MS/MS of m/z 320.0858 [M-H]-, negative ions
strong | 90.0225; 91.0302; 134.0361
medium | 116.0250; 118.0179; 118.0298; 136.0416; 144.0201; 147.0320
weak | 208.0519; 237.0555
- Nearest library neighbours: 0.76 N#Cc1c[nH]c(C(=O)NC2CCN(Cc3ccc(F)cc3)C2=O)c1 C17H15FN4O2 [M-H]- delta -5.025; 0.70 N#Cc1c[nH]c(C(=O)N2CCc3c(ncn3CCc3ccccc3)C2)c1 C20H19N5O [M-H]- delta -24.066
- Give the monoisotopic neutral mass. 321.0925
- What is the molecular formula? C15H13F2N3O3
- Name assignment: 4-cyano-N-{[2-(difluoromethoxy)-3-methoxyphenyl]methyl}-1H-pyrrole-2-carboxamide
- Predicted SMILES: COc1cccc(CNC(=O)c2cc(C#N)c[nH]2)c1OC(F)F
- Which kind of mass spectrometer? Bruker timsTOF Pro 2
- Collision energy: 40 eV
- CCS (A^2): 174.5
